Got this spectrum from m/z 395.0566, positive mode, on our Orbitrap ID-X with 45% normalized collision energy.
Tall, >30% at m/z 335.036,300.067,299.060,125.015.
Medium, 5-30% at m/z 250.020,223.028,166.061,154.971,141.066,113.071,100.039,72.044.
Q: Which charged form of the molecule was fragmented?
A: [M+H]+
Q: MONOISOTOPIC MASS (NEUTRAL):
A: 394.0503
Q: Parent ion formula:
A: C16H16ClN4O4S+
Q: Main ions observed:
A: 335.036 C14H12ClN4O2S+; 299.060 C14H11N4O2S+; 125.015 C7H6Cl+
Q: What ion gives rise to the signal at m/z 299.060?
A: C14H11N4O2S+
Q: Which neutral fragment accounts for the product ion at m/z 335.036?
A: C2H4O2
Q: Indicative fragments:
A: 125.015 = chlorobenzyl
Q: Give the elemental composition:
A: C16H15ClN4O4S
Q: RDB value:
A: 11
Q: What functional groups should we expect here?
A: ester, methoxy, benzene ring, imidazole, pyrimidine, aryl chloride
Q: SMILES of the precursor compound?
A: COC(=O)Cn1c(Sc2cccc(Cl)c2)nc2c(=O)n(C)c(=O)n(C)c21
